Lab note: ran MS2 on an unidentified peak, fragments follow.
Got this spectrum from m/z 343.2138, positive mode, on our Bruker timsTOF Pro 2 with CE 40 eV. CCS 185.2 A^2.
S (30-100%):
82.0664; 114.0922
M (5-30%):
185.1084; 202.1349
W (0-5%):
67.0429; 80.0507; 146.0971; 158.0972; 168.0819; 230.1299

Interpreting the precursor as [M+H]+ gives M = 343.2138 - 1.0073, i.e. 342.2065 Da.
Exam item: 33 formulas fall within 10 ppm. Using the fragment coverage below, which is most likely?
C16H27FN4O3 -0.6 ppm, 100%
C19H26N4O2 +2.8 ppm, 100%
C12H23FN10O +7.3 ppm, 100%
Coverage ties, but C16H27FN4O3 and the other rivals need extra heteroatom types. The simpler C19H26N4O2 is right (+2.8 ppm; RDBE 9).
Subformula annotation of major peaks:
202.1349 C12H16N3+, loss of C7H11NO2
185.1084 C12H13N2+, loss of C7H14N2O2
114.0922 C6H12NO+, loss of C13H15N3O
82.0664 C5H8N+, loss of C14H19N3O2
Substructures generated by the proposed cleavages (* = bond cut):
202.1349 *Nc1cnn(-c2ccccc2C)c1CC
185.1084 *c1cnn(-c2ccccc2C)c1CC
114.0922 *C1CC(OC)CN1C
82.0664 *C1CC(*)N(C)C1
With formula C19H26N4O2, the structure that explains the spectrum is CCc1c(NC(=O)C2CC(OC)CN2C)cnn1-c1ccccc1C.
